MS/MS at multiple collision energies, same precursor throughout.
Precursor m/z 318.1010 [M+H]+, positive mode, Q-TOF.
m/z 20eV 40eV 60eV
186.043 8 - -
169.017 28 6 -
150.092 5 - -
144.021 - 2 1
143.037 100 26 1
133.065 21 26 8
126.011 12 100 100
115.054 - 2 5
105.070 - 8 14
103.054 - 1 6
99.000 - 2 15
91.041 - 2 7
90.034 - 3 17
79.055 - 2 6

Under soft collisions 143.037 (C6H8ClN2+) leads; under hard collisions 126.011 (C6H5ClN+) leads.
Formula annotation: C16H16ClN3O2. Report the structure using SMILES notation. C(NC(=O)NC1c2ccccc2CC1O)c1ccc(Cl)cn1.
